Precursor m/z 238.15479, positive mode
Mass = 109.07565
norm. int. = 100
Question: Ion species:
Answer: [M+H]+
Question: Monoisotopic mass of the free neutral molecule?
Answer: 237.1477
Question: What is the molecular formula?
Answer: C12H19N3O2
Question: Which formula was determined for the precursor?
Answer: C12H20N3O2+
Question: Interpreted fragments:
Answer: 109.07565 C6H9N2+
Question: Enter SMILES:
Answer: Cc1c(CN2CCCC(C(=O)O)C2)cnn1C
Question: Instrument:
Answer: Orbitrap ID-X
Question: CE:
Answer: 20% (normalized)
